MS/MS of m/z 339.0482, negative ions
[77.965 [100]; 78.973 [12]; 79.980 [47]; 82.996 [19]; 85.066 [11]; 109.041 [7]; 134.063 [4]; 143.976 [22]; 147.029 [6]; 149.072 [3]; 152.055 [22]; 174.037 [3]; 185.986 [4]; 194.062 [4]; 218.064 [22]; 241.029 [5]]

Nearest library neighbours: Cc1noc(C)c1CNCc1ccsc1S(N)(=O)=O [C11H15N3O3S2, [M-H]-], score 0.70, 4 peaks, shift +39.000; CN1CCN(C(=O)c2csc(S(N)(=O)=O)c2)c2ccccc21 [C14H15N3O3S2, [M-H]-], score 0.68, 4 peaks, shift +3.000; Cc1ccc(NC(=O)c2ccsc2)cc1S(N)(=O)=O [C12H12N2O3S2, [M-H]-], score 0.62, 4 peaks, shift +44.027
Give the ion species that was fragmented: [M-H]-
Proposed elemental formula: C14H16N2O4S2
Structure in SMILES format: Cc1oc(S(N)(=O)=O)cc1C(=O)N(Cc1cccs1)C1CC1
Instrument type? Bruker timsTOF Pro 2
Which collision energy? 40 eV
Collision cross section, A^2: 186.4
